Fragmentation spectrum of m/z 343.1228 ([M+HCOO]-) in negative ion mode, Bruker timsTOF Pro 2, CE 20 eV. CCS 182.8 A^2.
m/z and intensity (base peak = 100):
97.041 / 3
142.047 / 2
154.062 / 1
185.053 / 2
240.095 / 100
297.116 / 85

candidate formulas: C8H22N6O2S2 (+0.1 ppm), C13H16F2N4O2 (+1.6 ppm), C10H23ClN4O2S (+5.3 ppm), C19H14N4 (+9.2 ppm); 30 CHNOPSFCl formulas within 10 ppm
formula: C13H16F2N4O2
fragments: 297.116 C13H15F2N4O2-, 240.095 C11H12F2N3O-
neutral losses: CH2O2 (formic acid from the adduct) to 297.116
smiles: CNC(=O)NC1CN(C(=O)c2ccc(C(C)(F)F)nc2)C1
